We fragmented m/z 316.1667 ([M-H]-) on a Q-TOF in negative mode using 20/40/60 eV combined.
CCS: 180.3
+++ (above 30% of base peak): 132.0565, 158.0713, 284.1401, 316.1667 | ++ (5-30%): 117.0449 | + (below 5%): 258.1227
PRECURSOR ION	C17H22N3O3-
FORMULA	C17H23N3O3
RDBE	8
GROUPS	amide; alcohol; methoxy; benzene ring; imidazole
SMILES	COCCn1c(NC(=O)C2CCC(O)CC2)nc2ccccc21
